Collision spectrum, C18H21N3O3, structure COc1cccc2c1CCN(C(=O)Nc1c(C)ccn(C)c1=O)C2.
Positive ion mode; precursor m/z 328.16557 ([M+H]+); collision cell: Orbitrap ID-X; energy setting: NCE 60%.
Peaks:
STRONG (> 30 %): 165.06587 137.07075 109.07575 135.08026. MEDIUM (5–30 %): 164.10702 110.05981 82.06480 132.08060 105.06959. WEAK (≤ 5 %): 91.05393 147.08034 175.06302 117.05709.
